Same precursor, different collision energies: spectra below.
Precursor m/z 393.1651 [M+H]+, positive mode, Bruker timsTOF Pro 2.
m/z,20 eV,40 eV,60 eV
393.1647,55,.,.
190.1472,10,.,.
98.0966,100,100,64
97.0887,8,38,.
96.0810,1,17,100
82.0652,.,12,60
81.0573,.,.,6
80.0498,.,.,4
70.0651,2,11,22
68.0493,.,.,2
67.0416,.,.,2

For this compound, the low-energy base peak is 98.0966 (C6H12N+) and the high-energy base peak is 96.0810 (C6H10N+).
{"fragments": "98.0966 C6H12N+; 97.0887 C6H11N+; 96.0810 C6H10N+; 82.0652 C5H8N+; 70.0651 C4H8N+", "formula": "C20H25FN2O3S", "name": "3-fluoro-4-methoxy-2-methyl-N-(1-methylpiperidin-4-yl)-N-phenylbenzene-1-sulfonamide", "smiles": "COc1ccc(S(=O)(=O)N(c2ccccc2)C2CCN(C)CC2)c(C)c1F"}
